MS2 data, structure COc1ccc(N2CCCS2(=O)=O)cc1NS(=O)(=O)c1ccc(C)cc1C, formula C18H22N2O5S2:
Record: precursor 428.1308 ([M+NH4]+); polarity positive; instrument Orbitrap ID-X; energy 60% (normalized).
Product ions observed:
Mass | RA | assignment
121.076 | 0.126 | C7H9N2+
135.055 | 0.293 | C7H7N2O+
150.078 | 0.958 | C8H10N2O+
163.087 | 0.395 | C9H11N2O+
227.049 | 1.000 | C9H11N2O3S+
242.072 | 0.346 | 
